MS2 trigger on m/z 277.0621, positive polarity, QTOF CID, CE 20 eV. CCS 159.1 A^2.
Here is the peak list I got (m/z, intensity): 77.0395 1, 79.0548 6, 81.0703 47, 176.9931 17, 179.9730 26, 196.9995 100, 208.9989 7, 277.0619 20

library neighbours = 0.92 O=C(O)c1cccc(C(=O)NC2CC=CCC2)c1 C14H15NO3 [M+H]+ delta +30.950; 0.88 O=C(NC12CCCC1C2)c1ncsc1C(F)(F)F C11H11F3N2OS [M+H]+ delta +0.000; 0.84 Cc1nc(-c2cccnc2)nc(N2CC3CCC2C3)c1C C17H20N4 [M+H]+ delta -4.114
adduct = [M+H-H2O]+
candidate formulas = C11H13F3N2O2S (+1.4 ppm), C11H16F2N2OS2 (-6.2 ppm), C11H8F2N6O2 (-7.8 ppm); 57 CHNOPSFCl formulas within 10 ppm
formula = C11H13F3N2O2S
fragments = 208.9989 C6H4F3N2OS+; 196.9995 C5H4F3N2OS+; 179.9730 C5HF3NOS+; 176.9931 C5H3F2N2OS+; 81.0703 C6H9+; 79.0548 C6H7+
smiles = O=C(NCC1(O)CCCC1)c1ncsc1C(F)(F)F
name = N-[(1-hydroxycyclopentyl)methyl]-5-(trifluoromethyl)-1,3-thiazole-4-carboxamide
